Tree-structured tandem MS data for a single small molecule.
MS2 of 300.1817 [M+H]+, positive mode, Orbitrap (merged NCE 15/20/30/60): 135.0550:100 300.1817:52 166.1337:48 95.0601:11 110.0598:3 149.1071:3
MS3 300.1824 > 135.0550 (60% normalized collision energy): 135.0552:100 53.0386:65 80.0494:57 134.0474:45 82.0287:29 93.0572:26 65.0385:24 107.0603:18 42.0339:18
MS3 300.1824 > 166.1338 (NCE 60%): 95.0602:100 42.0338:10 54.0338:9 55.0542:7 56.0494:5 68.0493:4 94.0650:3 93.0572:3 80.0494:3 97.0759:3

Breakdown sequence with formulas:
C16H22N5O+ -(C9H15N3)-> C7H7N2O+
C16H22N5O+ -(C7H6N2O)-> C9H16N3+
Q: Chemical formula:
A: C16H21N5O
Q: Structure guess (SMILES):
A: Cc1cc(NC(=O)N2CCC(Cc3cnn(C)c3)C2)ccn1
